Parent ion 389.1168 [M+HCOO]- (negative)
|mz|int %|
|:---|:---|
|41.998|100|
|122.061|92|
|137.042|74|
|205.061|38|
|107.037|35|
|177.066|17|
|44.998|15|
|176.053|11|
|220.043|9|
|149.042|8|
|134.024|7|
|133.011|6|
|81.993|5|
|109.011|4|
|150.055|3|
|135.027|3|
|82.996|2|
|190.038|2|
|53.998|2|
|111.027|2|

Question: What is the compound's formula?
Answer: C18H20N2O3S
Question: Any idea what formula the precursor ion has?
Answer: C19H21N2O5S-
Question: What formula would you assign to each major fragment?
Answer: 220.043 C11H10NO2S-; 205.061 C10H9N2O3-; 177.066 C9H9N2O2-; 176.053 C10H10NS-; 137.042 C8H9S-; 122.061 C7H8NO-; 107.037 C6H5NO-; 41.998 CNO-
Question: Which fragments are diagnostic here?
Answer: 41.998 = cyanate
Question: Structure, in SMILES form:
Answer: COc1cccc(NC(=O)CNC(=O)c2cc3c(s2)CCCC3)c1
Question: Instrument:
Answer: Orbitrap ID-X
Question: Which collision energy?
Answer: NCE 60
